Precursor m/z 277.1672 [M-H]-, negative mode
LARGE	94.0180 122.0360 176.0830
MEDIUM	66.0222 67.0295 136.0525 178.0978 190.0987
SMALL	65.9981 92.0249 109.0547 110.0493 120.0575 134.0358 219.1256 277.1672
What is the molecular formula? C14H22N4O2
Structure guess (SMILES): O=C(c1cn[nH]c1)N1CCCC(CN2CCOCC2)C1
Instrument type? Bruker timsTOF Pro 2
Which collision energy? 60 eV
Collision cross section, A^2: 167.9
